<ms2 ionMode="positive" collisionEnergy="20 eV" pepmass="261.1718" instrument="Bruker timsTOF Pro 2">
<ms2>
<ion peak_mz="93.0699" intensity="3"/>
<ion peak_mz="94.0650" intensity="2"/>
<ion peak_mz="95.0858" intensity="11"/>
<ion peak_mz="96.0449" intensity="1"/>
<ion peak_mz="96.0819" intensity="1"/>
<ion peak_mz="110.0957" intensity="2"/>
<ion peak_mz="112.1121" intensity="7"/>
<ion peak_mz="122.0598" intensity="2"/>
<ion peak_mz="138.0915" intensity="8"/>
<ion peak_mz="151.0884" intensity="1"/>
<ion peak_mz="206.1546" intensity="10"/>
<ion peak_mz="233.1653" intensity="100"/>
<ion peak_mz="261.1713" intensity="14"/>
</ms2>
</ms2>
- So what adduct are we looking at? [M+H]+
- Neutral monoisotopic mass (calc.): 260.1637
- Dominant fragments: 138.0915 C8H12NO+; 112.1121 C7H14N+; 95.0858 C7H11+
- Which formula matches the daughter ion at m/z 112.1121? C7H14N+
- What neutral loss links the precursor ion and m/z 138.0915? C6H9N3
- Candidate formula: C14H20N4O
- Translate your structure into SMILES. O=C(C1CCc2[nH]nnc2C1)N1CC(C2CCC2)C1
- State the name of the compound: 5-(3-cyclobutylazetidine-1-carbonyl)-4,5,6,7-tetrahydro-1H-1,2,3-benzotriazole
